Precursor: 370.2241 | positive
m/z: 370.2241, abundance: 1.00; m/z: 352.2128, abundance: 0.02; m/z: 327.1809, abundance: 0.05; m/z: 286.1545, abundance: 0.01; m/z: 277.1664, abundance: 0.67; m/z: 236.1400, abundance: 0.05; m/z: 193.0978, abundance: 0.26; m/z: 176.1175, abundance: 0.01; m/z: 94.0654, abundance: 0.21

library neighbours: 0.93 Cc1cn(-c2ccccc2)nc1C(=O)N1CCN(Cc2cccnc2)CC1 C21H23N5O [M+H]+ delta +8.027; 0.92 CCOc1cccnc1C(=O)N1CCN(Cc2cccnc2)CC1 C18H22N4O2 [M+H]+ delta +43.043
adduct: [M+H]+
candidate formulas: C17H36FNO2S2 (-0.9 ppm), C20H27N5O2 (+0.9 ppm), C16H32FNO7 (+1.5 ppm), C16H33ClFN3O3 (-7.1 ppm); 34 CHNOPSFCl formulas within 10 ppm
formula: C20H27N5O2
fragments: 327.1809 C18H23N4O2+, 277.1664 C14H21N4O2+, 236.1400 C12H18N3O2+, 193.0978 C10H13N2O2+, 94.0654 C6H8N+
rdbe: 10
smiles: CC1Cc2c(C(=O)N3CCN(Cc4cccnc4)CC3)nn(C)c2C(C)O1
instrument: Bruker timsTOF Pro 2
collision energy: 20 eV
ccs: 191.6
